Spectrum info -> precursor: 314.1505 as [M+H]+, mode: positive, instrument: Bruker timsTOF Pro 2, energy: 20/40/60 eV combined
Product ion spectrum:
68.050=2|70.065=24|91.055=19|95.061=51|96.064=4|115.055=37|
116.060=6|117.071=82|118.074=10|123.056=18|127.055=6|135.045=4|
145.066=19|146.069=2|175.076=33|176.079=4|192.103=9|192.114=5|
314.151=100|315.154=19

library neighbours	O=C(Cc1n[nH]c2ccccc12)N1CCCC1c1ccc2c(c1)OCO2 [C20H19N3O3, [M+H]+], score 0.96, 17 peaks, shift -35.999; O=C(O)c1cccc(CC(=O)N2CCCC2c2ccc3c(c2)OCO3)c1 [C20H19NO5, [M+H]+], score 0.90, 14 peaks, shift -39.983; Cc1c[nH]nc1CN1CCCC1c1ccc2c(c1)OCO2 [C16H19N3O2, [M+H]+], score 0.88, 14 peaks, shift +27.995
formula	C17H19N3O3
smiles	Cn1cc(CC(=O)N2CCCC2c2ccc3c(c2)OCO3)cn1
